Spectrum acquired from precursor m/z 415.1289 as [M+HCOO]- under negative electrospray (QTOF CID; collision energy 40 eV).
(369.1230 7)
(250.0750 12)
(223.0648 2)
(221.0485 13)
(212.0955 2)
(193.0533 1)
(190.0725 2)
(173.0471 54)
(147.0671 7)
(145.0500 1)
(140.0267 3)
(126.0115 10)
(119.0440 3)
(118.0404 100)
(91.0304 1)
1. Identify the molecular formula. C18H19ClN6O
2. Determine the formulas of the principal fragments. 250.0750 C12H13ClN3O-; 221.0485 C11H10ClN2O-; 173.0471 C8H5N4O-; 126.0115 C6H5ClN-; 118.0404 C6H4N3-
3. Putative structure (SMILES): c1(N2CCC(NC(=O)NCc3nnc4ccccn34)C2)cccc(Cl)c1
